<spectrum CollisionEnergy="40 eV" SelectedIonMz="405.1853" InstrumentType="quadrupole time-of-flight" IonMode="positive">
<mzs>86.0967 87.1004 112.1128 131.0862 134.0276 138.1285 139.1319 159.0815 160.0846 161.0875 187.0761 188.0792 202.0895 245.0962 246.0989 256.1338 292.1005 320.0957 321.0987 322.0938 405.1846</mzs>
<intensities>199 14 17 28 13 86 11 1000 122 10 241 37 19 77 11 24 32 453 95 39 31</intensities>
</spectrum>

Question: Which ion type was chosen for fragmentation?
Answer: [M+H]+
Question: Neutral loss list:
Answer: C5H11N (piperidine) to 320.0957
Question: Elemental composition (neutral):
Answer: C21H28N2O4S
Question: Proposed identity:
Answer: 2-(6,7-dimethyl-1-benzofuran-3-yl)-N-[1,1-dioxo-4-(piperidin-1-yl)-1lambda6-thiolan-3-yl]acetamide
Question: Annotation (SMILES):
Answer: Cc1ccc2c(CC(=O)NC3CS(=O)(=O)CC3N3CCCCC3)coc2c1C
